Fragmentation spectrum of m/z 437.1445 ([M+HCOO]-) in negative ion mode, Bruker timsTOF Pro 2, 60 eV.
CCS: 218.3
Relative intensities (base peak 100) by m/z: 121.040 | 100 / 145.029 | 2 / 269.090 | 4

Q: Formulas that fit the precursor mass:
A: C19H19F3N4O2 (+0.7 ppm), C17H16N10O2 (+1.3 ppm), C16H32Cl2FO3P (+3.3 ppm), C22H18F2N4O (+3.6 ppm); 136 CHNOPSFCl formulas within 10 ppm
Q: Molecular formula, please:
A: C19H19F3N4O2
Q: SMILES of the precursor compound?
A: NC(=O)c1ccc(C(=O)NC2CCN(Cc3ccc(C(F)(F)F)cc3)C2)nc1
